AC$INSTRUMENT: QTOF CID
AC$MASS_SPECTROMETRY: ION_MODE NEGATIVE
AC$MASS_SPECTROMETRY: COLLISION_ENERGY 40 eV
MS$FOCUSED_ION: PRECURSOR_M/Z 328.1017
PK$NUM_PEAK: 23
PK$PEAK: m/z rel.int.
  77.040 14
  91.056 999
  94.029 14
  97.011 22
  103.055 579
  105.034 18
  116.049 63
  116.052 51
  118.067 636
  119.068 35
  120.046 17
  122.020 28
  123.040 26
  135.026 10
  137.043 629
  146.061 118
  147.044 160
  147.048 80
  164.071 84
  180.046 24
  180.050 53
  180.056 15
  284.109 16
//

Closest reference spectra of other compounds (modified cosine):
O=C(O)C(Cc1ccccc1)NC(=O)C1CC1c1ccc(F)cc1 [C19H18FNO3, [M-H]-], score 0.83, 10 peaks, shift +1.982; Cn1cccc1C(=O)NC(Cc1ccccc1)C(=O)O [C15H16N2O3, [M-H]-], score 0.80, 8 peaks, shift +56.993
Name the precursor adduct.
[M-H]-
exact_mass_neutral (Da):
329.1086
Assigned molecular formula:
C18H19NO3S
Assigned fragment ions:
147.044 C9H7O2-, 137.043 C8H9S-, 118.067 C8H8N-, 103.055 C8H7-, 91.056 C7H7-
Top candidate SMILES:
Cc1ccsc1C1CC1C(=O)NC(Cc1ccccc1)C(=O)O
